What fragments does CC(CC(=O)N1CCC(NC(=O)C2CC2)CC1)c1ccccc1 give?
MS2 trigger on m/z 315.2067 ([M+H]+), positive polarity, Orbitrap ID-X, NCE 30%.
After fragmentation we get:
(69.0335, 0.03) (84.0807, 0.34) (101.1072, 0.06) (105.0698, 0.30) (152.1069, 0.02) (169.1336, 1.00) (247.1806, 0.09) (315.2068, 0.03)
